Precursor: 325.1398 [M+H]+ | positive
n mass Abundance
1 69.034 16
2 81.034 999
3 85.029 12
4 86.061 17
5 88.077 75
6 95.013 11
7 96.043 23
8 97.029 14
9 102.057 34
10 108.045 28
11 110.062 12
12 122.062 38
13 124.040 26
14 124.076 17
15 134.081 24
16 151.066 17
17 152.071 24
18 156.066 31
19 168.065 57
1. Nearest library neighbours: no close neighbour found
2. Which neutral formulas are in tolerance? C15H20N2O6 (+1.2 ppm), C12H21FN2O7 (-2.3 ppm), C16H18F6 (+3.9 ppm), C13H25O7P (-3.9 ppm), C12H24N2O6S (-9.2 ppm); 49 CHNOPSFCl formulas within 10 ppm
3. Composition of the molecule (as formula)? C15H20N2O6
4. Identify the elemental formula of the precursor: C15H21N2O6+
5. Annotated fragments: 122.062 C7H8NO+; 88.077 C4H10NO+; 81.034 C5H5O+
6. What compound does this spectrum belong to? 2-(1-{1-[(furan-2-yl)methyl]-5-oxopyrrolidin-3-yl}-N-(2-methoxyethyl)formamido)acetic acid
7. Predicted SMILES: O=C(O)CN(CCOC)C(=O)C1CC(=O)N(Cc2ccco2)C1
8. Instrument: Bruker timsTOF Pro 2
9. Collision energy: 60 eV
10. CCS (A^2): 172.0
